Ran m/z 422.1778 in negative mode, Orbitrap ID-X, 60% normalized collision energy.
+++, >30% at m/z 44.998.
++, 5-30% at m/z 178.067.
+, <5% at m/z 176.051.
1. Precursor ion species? [M+HCOO]-
2. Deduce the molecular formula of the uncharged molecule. C21H25F2NO3
3. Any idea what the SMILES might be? CC(C)Oc1ccc(C(O)CNC(=O)CC(C)c2ccc(F)cc2F)cc1
